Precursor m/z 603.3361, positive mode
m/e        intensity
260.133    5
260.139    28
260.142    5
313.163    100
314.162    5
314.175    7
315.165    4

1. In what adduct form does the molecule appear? [2M+Na]+
2. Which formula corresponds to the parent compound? C15H22N4O2
3. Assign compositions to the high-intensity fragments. 313.163 C15H22N4NaO2+, 260.139 C14H18N3O2+
4. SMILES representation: CCC1OCCCC1C(=O)Nc1cc(C)n(CCC#N)n1
5. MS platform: Bruker timsTOF Pro 2
6. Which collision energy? 60 eV
7. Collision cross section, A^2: 245.6
